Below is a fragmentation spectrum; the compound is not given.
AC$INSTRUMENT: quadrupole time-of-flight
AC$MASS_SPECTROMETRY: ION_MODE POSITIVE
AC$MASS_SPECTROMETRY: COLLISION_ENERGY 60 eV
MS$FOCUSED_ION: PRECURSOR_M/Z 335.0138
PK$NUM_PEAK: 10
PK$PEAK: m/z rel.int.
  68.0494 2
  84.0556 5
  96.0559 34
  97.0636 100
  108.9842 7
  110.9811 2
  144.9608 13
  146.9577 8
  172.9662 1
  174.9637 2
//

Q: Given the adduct [M+H]+, what is the neutral mass? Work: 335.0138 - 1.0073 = 334.0065 Da.
116 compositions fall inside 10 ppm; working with C11H12Cl2N4O2S (+2.2 ppm; RDBE 7).
Working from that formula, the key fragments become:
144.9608 C6H3Cl2+, loss of C5H10N4O2S
108.9842 C6H2Cl+, loss of C5H11ClN4O2S
96.0559 C4H6N3+, loss of C7H7Cl2NO2S
84.0556 C3H6N3+, loss of C8H7Cl2NO2S
Substructure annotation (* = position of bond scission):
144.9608 *c1cc(Cl)ccc1Cl
96.0559 *Cc1nc(C)n[nH]1
84.0556 *c1nc(C)n[nH]1
Structure: Cc1n[nH]c(CN(C)S(=O)(=O)c2cc(Cl)ccc2Cl)n1 (C11H12Cl2N4O2S).
Heads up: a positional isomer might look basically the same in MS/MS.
